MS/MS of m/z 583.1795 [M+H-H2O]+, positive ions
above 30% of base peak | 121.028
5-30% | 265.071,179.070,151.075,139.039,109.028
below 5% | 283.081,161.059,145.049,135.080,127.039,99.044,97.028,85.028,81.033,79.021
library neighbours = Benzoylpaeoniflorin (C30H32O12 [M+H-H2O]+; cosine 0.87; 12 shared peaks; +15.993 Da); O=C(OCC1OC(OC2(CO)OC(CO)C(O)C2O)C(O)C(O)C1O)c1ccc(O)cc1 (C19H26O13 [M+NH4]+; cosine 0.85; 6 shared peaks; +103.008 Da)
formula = C30H32O13
np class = Terpenoids; Monoterpenoids; Pinane monoterpenoids
name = mudanpioside C
smiles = CC12CC3(O)OC(O1)C1(COC(=O)c4ccccc4)C3CC21OC1OC(COC(=O)c2ccc(O)cc2)C(O)C(O)C1O
reported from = Paeonia suffruticosa, Paeonia lactiflora
instrument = Orbitrap ID-X
collision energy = NCE 30%
